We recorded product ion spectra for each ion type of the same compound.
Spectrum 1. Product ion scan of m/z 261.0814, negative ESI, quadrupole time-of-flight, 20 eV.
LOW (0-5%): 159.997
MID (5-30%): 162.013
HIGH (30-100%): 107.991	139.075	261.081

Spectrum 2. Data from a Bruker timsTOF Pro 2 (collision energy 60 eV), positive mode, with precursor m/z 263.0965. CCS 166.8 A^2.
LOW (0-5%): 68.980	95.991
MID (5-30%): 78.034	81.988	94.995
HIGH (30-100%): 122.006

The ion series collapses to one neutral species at 262.0887 from 261.0814 as [M-H]-, 262.0892 from 263.0965 as [M+H]+.
FORMULA	C12H14N4OS
FRAGMENTS	from the [M-H]- precursor, 162.013 C7H4N3S-, 139.075 C6H9N3O-, 107.991 C5H2NS-
SMILES	CC(C)(C)c1nnc(NCc2cc(C#N)cs2)o1
